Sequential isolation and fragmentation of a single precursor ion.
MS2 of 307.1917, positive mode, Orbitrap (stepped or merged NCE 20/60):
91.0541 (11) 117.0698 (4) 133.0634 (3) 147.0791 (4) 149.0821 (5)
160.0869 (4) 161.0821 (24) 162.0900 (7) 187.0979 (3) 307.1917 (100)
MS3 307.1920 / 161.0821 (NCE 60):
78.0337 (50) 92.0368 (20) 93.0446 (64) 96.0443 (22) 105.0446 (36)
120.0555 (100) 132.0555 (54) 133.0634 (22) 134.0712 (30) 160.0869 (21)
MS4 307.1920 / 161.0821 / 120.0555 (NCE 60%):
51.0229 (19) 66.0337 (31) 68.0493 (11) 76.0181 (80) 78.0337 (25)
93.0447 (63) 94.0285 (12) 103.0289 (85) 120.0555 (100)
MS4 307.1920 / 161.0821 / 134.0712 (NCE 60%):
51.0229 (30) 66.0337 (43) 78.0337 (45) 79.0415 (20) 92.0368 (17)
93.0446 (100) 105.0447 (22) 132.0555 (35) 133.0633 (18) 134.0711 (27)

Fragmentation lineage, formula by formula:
C19H23N4+, minus C11H14 gives C8H9N4+, minus C2H3N gives C6H6N3+
C19H23N4+, minus C11H14 gives C8H9N4+, minus CHN gives C7H8N3+
1. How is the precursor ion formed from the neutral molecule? [M+H]+
2. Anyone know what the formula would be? C19H22N4
3. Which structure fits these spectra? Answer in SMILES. Cn1c(N2CCC(Cc3ccccc3)CC2)nc2cccnc21
